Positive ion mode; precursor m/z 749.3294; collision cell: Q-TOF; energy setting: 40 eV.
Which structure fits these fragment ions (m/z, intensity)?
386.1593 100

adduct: [2M+Na]+
neutral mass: 363.1695
formula: C20H21N5O2
fragments: 386.1593 C20H21N5NaO2+
rdbe: 13
